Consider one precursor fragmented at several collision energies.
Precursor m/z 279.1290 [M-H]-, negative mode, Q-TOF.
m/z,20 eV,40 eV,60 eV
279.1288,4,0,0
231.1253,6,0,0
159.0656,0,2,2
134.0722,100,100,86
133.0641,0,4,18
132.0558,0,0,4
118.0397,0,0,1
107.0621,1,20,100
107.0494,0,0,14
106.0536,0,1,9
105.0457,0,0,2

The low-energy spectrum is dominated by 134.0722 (C7H8N3-), the high-energy spectrum by 107.0621 (C6H7N2-).
Formula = C13H20N4OS
Smiles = CCC(CSC)NC(=O)Nc1cnc(C2CC2)nc1
